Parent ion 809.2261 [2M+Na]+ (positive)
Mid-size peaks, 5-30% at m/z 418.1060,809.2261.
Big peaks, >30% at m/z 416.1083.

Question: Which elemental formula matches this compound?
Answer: C18H23N3O3S2
Question: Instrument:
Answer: Bruker timsTOF Pro 2
Question: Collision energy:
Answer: 20 eV
Question: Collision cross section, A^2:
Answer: 258.8
